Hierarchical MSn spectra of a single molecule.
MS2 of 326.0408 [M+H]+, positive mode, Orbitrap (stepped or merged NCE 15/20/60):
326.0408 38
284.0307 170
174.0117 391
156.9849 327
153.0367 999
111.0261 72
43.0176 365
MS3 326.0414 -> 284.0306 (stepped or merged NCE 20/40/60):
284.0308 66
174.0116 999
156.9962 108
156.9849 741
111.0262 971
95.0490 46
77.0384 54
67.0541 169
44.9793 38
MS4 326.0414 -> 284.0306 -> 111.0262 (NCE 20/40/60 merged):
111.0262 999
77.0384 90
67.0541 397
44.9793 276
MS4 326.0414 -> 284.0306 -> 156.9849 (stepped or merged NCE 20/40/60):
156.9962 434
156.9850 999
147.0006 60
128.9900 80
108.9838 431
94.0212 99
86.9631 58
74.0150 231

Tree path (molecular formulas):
C15H14ClFNO2S+ -(C2H2O)-> C13H12ClFNOS+ -(C7H5ClFNO)-> C6H7S+
C15H14ClFNO2S+ -(C2H2O)-> C13H12ClFNOS+ -(C6H9NS)-> C7H3ClFO+
{"formula": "C15H13ClFNO2S", "smiles": "CC(=O)c1ccc(CCNC(=O)c2c(F)cccc2Cl)s1", "name": "N-(2-(5-acetylthiophen-2-yl)ethyl)-2-chloro-6-fluorobenzamide"}
